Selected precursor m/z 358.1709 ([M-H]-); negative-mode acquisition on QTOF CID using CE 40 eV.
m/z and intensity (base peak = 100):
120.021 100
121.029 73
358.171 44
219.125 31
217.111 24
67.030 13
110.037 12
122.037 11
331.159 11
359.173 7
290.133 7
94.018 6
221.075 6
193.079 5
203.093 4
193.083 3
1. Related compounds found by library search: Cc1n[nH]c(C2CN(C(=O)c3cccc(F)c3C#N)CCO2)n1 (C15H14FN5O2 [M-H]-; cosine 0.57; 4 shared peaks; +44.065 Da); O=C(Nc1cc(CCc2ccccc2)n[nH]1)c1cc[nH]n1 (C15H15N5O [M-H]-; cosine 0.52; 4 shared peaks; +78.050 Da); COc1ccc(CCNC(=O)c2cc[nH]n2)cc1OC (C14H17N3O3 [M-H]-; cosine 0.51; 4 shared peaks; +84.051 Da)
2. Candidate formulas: C18H25N5OS (+0.5 ppm), C19H26N3O2P (+5.3 ppm), C12H30ClN5O3S (+6.6 ppm); 48 CHNOPSFCl formulas within 10 ppm
3. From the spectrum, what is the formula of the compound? C18H25N5OS
4. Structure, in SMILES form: CCCc1nc(CN2CCC3(CC2)CC3NC(=O)c2cc[nH]n2)cs1
